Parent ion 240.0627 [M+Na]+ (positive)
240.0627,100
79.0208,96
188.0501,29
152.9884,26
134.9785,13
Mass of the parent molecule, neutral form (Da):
217.0739
Which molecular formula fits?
C12H11NO3
MS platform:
Orbitrap ID-X
Which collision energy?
NCE 20
